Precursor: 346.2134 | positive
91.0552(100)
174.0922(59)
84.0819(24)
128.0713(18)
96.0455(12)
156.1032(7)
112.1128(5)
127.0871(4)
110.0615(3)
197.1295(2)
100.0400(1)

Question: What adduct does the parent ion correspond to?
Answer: [M+H]+
Question: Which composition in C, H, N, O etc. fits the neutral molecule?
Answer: C19H27N3O3
Question: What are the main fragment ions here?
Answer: 174.0922 C11H12NO+; 91.0552 C7H7+; 84.0819 C5H10N+
Question: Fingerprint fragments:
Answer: 91.0552 = benzyl/tropylium; 84.0819 = tetrahydropyridinium (piperidine type)
Question: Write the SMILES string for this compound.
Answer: CCOC1CCN(C(=O)NC2CC(=O)N(Cc3ccccc3)C2)CC1
Question: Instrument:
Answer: Bruker timsTOF Pro 2
Question: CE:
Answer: 40 eV
Question: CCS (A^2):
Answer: 188.8
